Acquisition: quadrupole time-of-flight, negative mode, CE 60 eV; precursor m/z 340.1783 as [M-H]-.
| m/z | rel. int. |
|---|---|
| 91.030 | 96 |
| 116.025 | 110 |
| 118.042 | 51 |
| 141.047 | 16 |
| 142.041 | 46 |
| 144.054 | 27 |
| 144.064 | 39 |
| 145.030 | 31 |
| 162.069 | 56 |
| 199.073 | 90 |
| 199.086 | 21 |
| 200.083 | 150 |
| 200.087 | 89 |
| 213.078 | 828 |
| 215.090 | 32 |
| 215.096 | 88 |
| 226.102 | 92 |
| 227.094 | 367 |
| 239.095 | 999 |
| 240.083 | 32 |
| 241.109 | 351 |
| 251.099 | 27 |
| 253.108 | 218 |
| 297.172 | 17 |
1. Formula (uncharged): C18H23N5O2
2. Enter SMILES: Cc1nc(-c2ccc(N3CC(C(N)=O)CCC3C)nc2)[nH]c(=O)c1C
